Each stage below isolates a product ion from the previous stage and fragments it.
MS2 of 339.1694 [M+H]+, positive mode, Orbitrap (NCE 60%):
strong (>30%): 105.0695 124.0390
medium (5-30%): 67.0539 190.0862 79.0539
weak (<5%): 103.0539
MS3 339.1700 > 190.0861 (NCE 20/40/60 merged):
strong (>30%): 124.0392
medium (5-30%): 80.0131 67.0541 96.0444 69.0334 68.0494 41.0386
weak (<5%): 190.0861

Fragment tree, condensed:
C20H23N2O3+ -(C9H11NO)-> C11H12NO2+
FORMULA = C20H22N2O3
SMILES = CC(NC(=O)C(C)N1C(=O)C2C3C=CC(C3)C2C1=O)c1ccccc1
